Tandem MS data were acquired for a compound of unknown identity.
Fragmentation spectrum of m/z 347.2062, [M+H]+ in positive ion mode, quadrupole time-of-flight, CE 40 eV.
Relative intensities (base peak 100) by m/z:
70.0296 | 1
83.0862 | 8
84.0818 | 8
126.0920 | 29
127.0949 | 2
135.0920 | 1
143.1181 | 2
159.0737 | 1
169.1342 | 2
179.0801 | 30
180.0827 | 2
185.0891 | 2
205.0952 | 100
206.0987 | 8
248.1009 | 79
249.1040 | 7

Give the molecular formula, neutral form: C16H25F3N4O. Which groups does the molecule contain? urea; pyrrolidine; pyrazole; trifluoromethyl. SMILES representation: Cc1nn(CC(F)(F)F)c(C)c1C(C)NC(=O)N1CCCC1(C)C.
